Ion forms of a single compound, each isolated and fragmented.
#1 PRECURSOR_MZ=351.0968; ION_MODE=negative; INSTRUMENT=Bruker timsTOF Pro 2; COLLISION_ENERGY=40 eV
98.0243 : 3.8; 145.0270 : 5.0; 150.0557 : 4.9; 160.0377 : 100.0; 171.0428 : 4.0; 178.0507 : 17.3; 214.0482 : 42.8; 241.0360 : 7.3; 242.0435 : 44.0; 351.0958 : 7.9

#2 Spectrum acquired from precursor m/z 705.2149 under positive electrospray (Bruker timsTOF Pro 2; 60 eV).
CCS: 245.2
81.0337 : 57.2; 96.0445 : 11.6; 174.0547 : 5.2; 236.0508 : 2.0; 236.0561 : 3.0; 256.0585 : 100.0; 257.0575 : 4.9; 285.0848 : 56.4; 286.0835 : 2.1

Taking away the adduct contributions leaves 352.1041 from 351.0968 as [M-H]-; 352.1038 from 705.2149 as [2M+H]+.
Formula	C17H15F3N2O3
Fragments	from the [M-H]- precursor, 242.0435 C11H7F3NO2-; 241.0360 C11H6F3NO2-; 214.0482 C10H7F3NO-; 178.0507 C9H8NO3-; 160.0377 C7H5F3N-
Smiles	O=C(Nc1cccc(C(F)(F)F)c1)C1CC(=O)N(Cc2ccco2)C1
